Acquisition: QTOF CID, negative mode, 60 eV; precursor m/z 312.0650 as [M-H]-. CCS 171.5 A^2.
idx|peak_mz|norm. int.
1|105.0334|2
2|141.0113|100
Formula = C14H16ClNO5
Precursor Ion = C14H15ClNO5-
Groups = carboxylic acid, amide, benzene ring, morpholine, aryl chloride
Smiles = OC(=O)C1COCCN1C(=O)COc1ccc(Cl)c(C)c1
